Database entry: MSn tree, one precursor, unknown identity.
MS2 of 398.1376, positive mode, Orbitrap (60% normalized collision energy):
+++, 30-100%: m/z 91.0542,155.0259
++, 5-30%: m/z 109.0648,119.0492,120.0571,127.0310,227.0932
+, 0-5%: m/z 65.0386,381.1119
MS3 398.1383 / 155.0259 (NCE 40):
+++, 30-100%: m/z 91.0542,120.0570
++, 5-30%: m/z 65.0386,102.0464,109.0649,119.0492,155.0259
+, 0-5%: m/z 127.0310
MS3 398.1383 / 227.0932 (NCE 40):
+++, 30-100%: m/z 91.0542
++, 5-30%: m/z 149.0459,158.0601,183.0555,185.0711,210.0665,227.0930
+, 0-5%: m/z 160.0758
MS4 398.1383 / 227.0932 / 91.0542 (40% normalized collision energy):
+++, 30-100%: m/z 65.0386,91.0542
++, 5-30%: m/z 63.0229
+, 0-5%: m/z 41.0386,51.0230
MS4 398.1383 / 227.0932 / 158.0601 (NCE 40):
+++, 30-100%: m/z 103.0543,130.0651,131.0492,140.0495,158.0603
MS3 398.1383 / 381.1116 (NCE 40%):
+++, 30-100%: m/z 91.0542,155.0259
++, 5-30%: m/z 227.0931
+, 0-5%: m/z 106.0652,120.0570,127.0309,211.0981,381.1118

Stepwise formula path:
C20H21ClN5O2+, minus C12H13N5O gives C8H8ClO+
C20H21ClN5O2+, minus C8H10ClNO gives C12H11N4O+, minus C5H4N4O gives C7H7+
C20H21ClN5O2+, minus H3N gives C20H18ClN4O2+
Question: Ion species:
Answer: [M+H]+
Question: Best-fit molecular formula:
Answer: C20H20ClN5O2
Question: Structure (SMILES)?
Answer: NC(=O)c1cnc(NCCc2ccc(O)c(Cl)c2)nc1NCc1ccccc1
